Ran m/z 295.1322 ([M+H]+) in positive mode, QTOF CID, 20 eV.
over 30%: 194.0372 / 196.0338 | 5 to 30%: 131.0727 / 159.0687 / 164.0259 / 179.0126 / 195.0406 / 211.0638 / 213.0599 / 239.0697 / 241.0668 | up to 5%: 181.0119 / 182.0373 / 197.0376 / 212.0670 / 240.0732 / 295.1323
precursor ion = C14H20ClN4O+
fragments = 239.0697 C10H12ClN4O+
neutral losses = C4H8 (butene) to 239.0697
formula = C14H19ClN4O
smiles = COc1ccc(Cl)c(-n2cc(CNC(C)(C)C)nn2)c1
name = tert-butyl({[1-(2-chloro-5-methoxyphenyl)-1H-1,2,3-triazol-4-yl]methyl})amine
